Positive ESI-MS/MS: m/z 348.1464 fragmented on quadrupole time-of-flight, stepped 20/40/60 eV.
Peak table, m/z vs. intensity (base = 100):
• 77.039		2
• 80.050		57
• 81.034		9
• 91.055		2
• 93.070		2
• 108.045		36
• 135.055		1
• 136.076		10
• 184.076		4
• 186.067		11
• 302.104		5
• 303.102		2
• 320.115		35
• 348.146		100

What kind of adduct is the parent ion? [M+H]+. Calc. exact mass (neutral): 347.1382. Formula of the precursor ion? C19H18N5O2+. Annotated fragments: 320.115 C17H14N5O2+, 302.104 C17H12N5O+, 136.076 C8H10NO+, 108.045 C6H6NO+, 80.050 C5H6N+. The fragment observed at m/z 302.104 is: C17H12N5O+. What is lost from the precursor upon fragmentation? C2H4 (ethylene) to 320.115; C2H6O (ethanol) to 302.104. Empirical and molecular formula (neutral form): C19H17N5O2. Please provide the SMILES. CCOc1cccc(Cn2cnc3c(cnn3-c3ccccc3)c2=O)n1.
